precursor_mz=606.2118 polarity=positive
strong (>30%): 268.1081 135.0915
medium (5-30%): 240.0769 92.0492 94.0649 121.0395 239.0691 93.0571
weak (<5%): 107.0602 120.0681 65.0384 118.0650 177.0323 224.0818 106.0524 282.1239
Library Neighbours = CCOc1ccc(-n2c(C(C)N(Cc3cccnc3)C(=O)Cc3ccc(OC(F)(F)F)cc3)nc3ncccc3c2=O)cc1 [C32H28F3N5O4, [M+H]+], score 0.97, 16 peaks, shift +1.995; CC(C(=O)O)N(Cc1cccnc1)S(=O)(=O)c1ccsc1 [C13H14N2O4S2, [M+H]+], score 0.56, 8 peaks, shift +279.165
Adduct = [M+H]+
Neutral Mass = 605.2050
Formula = C32H27F4N5O3
Smiles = CCOc1ccc(-n2c(C(C)N(Cc3cccnc3)C(=O)Cc3ccc(F)c(C(F)(F)F)c3)nc3ncccc3c2=O)cc1
Instrument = Orbitrap ID-X
Collision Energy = NCE 60
